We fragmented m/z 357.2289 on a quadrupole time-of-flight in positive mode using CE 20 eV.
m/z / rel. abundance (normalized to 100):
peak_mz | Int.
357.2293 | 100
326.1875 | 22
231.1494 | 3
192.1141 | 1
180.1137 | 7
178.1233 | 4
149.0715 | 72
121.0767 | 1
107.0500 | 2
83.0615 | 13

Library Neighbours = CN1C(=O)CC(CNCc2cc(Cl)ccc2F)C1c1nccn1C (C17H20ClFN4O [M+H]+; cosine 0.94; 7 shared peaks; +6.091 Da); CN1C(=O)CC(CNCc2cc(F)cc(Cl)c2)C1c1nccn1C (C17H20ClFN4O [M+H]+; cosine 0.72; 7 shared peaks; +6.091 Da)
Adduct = [M+H]+
Formula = C20H28N4O2
Fragments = 326.1875 C19H24N3O2+, 149.0715 C8H9N2O+, 83.0615 C4H7N2+
Neutral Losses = CH5N (methylamine) to 326.1875
Smiles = CC(C)Oc1cccc(CNCC2CC(=O)N(C)C2c2nccn2C)c1
